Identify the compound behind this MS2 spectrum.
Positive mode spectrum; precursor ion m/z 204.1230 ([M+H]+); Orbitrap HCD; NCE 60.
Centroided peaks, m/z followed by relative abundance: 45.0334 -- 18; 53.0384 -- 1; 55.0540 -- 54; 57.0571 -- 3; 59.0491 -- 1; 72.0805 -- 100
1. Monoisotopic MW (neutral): 203.1158
2. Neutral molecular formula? C9H17NO4
3. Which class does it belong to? Amino acids, peptides, and analogues
4. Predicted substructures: ester, amide, alcohol, methoxy
5. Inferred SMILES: COC(=O)C(NC(=O)C(C)O)C(C)C
